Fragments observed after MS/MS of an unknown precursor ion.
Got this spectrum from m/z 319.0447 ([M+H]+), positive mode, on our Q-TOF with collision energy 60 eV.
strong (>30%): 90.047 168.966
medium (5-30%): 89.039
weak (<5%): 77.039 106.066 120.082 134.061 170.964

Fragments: 168.966 C7H6Br+; 106.066 C7H8N+; 90.047 C7H6+; 89.039 C7H5+
Formula: C15H15BrN2O
Name: 4-{[(3-bromophenyl)methyl]amino}-2-methylbenzamide
Smiles: Cc1cc(NCc2cccc(Br)c2)ccc1C(N)=O
